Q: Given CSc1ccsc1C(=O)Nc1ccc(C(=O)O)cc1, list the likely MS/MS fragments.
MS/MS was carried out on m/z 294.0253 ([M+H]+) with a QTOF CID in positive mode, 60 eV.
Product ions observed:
Peak m/z  RA
69.987    154
85.010    999
87.006    59
94.993    26
97.010    95
97.013    78
113.960   77
123.999   119
127.020   57
127.023   52
128.982   122
129.988   72
141.955   705
146.098   180
156.977   112
Collision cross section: 165.6
